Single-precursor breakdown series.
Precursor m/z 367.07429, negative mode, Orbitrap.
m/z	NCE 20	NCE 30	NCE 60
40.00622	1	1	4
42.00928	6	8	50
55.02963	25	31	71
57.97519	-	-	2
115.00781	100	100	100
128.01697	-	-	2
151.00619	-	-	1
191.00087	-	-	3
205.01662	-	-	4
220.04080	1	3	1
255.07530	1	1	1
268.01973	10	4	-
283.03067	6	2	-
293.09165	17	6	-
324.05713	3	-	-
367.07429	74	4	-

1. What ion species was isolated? [M-H]-
2. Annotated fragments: 268.01973 C12H11ClNO2S-; 115.00781 C2H3N4S-
3. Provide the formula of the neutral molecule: C14H17ClN6O2S
4. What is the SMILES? Cn1nnnc1SCC(=O)Nc1cc(Cl)ccc1N1CCOCC1
5. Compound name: N-[5-chloro-2-(morpholin-4-yl)phenyl]-2-[(1-methyl-1H-tetrazol-5-yl)sulfanyl]acetamide
